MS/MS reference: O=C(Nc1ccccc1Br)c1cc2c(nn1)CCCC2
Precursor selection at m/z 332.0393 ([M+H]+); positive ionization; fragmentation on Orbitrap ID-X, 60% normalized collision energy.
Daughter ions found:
m/z	intensidade
79.0538	100.0
105.0695	67.6
103.0539	51.2
107.0726	32.1
169.9599	31.7
134.0836	30.0
95.0488	23.9
106.0648	21.9
136.0754	17.4
91.0539	15.0
135.0915	14.1
105.0444	14.0
